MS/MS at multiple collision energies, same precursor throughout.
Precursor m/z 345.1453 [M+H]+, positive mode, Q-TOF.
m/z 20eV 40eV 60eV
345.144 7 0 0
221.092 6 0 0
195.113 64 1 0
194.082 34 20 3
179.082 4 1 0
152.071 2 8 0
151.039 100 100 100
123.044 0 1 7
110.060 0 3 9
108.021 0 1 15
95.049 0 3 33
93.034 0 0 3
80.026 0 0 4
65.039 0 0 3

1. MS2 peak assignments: 195.113 C10H15N2O2+, 194.082 C10H12NO3+, 151.039 C8H7O3+, 108.021 C6H4O2+, 95.049 C6H7O+
2. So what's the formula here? C18H20N2O5
3. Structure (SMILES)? COc1ccc(C(=O)NCCOc2cccc(NC(C)=O)c2)c(O)c1
